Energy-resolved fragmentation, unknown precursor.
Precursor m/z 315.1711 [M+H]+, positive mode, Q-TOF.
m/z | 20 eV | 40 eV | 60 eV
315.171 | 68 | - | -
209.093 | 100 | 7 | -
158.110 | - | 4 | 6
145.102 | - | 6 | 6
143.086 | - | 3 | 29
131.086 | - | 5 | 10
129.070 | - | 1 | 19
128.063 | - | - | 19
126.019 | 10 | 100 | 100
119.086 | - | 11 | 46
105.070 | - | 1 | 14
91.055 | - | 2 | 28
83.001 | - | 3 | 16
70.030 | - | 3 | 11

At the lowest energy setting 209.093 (C10H13N2O3+) is the base peak; at the highest, 126.019 (C5H4NO3+) is.
What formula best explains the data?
C18H22N2O3
Substance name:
4-(2,5-dimethylphenyl)-1-(3-methoxy-1,2-oxazole-5-carbonyl)piperidine
What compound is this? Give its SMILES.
COc1cc(C(=O)N2CCC(c3cc(C)ccc3C)CC2)on1
